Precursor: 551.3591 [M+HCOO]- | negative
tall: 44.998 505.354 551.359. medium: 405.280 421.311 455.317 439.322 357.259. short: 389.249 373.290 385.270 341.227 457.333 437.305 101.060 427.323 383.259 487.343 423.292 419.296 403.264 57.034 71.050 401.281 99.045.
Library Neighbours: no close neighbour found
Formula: C30H50O6
Fragments: 505.354 C30H49O6-; 457.333 C29H45O4-; 455.317 C29H43O4-; 439.322 C29H43O3-; 437.305 C29H41O3-; 421.311 C29H41O2-; 405.280 C28H37O2-
Np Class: Terpenoids / Triterpenoids
Groups: alcohol
Smiles: CC1(C)CC2C3=CCC4C5(C)CCC(O)C(C)(CO)C5CCC4(C)C3(C)CC(O)C2(CO)C(O)C1O
Reported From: Gymnema sylvestre, Camellia sasanqua and 4 more
Instrument: Orbitrap ID-X, MSn scans merged into one pseudo-MS2
Collision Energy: stepped or merged NCE 20/30/40/60
